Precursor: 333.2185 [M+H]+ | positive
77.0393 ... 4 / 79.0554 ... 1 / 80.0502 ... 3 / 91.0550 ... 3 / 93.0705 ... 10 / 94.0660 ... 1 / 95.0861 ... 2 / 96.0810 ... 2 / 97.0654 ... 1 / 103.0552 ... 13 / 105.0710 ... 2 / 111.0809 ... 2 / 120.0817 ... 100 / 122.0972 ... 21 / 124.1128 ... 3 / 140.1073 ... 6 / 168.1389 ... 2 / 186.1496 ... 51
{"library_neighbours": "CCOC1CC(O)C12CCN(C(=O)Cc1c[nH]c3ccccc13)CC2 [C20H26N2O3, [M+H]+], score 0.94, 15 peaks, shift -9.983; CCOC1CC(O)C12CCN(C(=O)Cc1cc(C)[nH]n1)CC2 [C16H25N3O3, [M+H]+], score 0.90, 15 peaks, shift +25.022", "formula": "C19H28N2O3", "precursor_ion": "C19H29N2O3+", "fragments": "186.1496 C10H20NO2+, 122.0972 C8H12N+, 120.0817 C8H10N+", "diagnostic_ions": "120.0817 = phenylalanine immonium; 91.0550 = benzyl/tropylium; 77.0393 = phenyl", "groups": "amide, alcohol, primary amine, benzene ring, piperidine", "name": "(2S)-2-amino-1-{1-ethoxy-3-hydroxy-7-azaspiro[3.5]nonan-7-yl}-3-phenylpropan-1-one", "smiles": "CCOC1CC(O)C12CCN(C(=O)C(N)Cc1ccccc1)CC2", "instrument": "Bruker timsTOF Pro 2", "collision_energy": "40 eV", "ccs": "184.9"}
